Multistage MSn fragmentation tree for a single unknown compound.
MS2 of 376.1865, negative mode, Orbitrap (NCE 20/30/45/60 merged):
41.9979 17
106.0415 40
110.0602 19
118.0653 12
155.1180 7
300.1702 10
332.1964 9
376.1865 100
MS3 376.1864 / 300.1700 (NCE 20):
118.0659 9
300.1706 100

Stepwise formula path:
C19H26N3O5-, minus C2H4O3 gives C17H22N3O2-
Adduct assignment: [M-H]-. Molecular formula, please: C19H27N3O5. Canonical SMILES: COc1cc(C(=O)O)ccc1CCNC(=O)C1CCN(C(=O)N(C)C)CC1.
